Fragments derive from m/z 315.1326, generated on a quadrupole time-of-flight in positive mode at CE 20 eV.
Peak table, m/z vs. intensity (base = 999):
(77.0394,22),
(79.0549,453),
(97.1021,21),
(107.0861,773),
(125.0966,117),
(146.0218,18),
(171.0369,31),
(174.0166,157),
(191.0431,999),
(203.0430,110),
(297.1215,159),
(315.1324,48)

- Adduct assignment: [M+H]+
- Formula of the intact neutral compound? C15H17F3N2O2
- Structural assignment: O=C(c1ncccc1C(F)(F)F)N1CCC(O)C12CCCC2
- Compound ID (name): 1-[3-(trifluoromethyl)pyridine-2-carbonyl]-1-azaspiro[4.4]nonan-4-ol
